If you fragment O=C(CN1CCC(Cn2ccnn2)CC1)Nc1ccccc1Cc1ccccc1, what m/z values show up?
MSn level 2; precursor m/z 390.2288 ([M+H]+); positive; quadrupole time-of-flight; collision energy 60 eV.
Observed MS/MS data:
S [>30%]: 110.0971 [C7H12N+], 91.0549 [C7H7+], 82.0661 [C5H8N+], 196.1128 [C14H14N+], 118.0657 [C8H8N+]. M [5-30%]: 96.0814 [C6H10N+], 321.1972 [C21H25N2O+], 98.0971 [C6H12N+], 106.0657 [C7H8N+], 108.0814 [C7H10N+], 138.0919 [C8H12NO+], 112.1127 [C7H14N+], 79.0550 [C6H7+], 95.0734 [C6H9N+], 94.0658 [C6H8N+], 179.0867.
Collision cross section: 193.8
